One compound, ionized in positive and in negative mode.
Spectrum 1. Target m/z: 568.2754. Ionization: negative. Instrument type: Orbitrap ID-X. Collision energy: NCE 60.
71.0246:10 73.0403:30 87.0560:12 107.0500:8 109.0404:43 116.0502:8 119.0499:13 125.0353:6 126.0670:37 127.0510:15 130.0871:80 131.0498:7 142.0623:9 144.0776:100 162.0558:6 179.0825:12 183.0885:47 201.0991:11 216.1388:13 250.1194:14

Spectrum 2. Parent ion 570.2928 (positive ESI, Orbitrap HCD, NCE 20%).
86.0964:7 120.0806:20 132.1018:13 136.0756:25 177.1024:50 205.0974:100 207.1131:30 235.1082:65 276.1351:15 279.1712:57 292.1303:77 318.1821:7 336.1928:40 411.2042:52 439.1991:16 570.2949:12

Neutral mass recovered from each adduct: 569.2827 from 568.2754 as [M-H]-, 569.2855 from 570.2928 as [M+H]+.
Question: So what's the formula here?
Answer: C29H39N5O7
Question: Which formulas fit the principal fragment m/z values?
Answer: from the [M+H]+ precursor, 411.2042 C22H27N4O4+, 292.1303 C14H18N3O4+, 279.1712 C15H23N2O3+, 235.1082 C12H15N2O3+, 205.0974 C11H13N2O2+
Question: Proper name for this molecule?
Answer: DADLE
Question: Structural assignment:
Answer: CC(C)CC(NC(=O)C(Cc1ccccc1)NC(=O)CNC(=O)C(C)NC(=O)C(N)Cc1ccc(O)cc1)C(=O)O
